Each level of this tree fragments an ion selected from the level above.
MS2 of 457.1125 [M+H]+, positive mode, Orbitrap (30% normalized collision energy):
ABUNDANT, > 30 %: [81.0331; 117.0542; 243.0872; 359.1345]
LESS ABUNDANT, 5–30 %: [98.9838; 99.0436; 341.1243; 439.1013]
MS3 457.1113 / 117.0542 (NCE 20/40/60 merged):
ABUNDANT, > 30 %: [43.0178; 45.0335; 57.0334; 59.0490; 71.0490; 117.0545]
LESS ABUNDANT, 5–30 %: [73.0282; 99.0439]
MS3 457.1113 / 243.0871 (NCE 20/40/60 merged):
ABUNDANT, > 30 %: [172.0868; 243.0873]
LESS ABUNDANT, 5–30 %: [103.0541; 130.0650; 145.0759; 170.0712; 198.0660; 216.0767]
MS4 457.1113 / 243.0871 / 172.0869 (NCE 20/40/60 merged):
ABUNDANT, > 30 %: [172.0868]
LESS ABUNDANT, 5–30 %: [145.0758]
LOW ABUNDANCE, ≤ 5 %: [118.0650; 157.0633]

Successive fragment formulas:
C17H22N4O9P+, minus C12H13N4O6P gives C5H9O3+
C17H22N4O9P+, minus C5H11O7P gives C12H11N4O2+
- Candidate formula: C17H21N4O9P
- Where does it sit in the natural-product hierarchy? Alkaloids > Pseudoalkaloids > pteridine alkaloids
- Give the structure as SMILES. Cc1cc2nc3c(=O)[nH]c(=O)nc-3n(CC(O)C(O)C(O)COP(=O)(O)O)c2cc1C
- Proper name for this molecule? flavin mononucleotide
- Taxa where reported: Homo sapiens
